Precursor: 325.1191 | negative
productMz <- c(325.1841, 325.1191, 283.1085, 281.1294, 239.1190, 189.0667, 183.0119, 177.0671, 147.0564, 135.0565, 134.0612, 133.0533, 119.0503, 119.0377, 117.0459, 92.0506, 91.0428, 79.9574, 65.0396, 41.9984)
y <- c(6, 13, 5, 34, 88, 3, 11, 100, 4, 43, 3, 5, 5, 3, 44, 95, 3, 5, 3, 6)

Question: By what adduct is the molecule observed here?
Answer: [M-H]-
Question: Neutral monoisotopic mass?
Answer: 326.1267
Question: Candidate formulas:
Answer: C18H18N2O4 (-0.9 ppm), C12H19N6O3P (+2.3 ppm), C9H17F3N8S (+4.5 ppm); 27 CHNOPSFCl formulas within 5 ppm
Question: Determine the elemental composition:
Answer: C18H18N2O4
Question: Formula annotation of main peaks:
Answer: 239.1190 C15H15N2O-; 177.0671 C9H9N2O2-; 135.0565 C7H7N2O-; 117.0459 C7H5N2-; 92.0506 C6H6N-
Question: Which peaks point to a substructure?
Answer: 41.9984 = cyanate
Question: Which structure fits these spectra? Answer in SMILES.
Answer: c1cc(NC(C)=O)ccc1C(=O)NCCc1ccc(C(=O)O)cc1
Question: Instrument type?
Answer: Orbitrap ID-X, MSn scans merged into one pseudo-MS2
Question: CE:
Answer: merged NCE 20/30/40/45/60
